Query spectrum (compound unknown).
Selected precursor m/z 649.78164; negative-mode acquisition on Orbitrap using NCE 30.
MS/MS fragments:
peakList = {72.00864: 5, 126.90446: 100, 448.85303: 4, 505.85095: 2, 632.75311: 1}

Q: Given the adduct [M-H]-, what is the neutral mass? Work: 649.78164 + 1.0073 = 650.7889 Da.
The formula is C15H12I3NO4 (-1.7 ppm, RDBE 9).
Fragments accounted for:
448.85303 C13H7I2O2-, loss of C2H4INO2
126.90446 I-, loss of C15H11I2NO4; iodide
72.00864 C2H2NO2-, loss of C13H9I3O2
Which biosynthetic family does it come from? Amino acids and Peptides / Small peptides / Aminoacids
Identified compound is liothyronine; C15H12I3NO4; NC(Cc1cc(I)c(Oc2ccc(O)c(I)c2)c(I)c1)C(=O)O
